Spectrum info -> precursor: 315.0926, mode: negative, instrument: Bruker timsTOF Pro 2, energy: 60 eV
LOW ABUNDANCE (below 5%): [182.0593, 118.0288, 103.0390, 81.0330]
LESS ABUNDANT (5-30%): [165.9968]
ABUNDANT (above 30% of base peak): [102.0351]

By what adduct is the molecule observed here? [M-H]-. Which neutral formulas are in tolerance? C15H16N4O2S (+1.5 ppm), C14H18ClF5 (-5.8 ppm), C8H19ClFN6O2P (+6.0 ppm), C19H18ClFO (-9.9 ppm); 60 CHNOPSFCl formulas within 10 ppm. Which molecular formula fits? C15H16N4O2S. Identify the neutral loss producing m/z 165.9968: C8H11N3. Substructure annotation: nitrile; sulfonamide; benzene ring; pyrazole. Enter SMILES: N#Cc1cccc(S(=O)(=O)N(c2cn[nH]c2)C2CCCC2)c1.
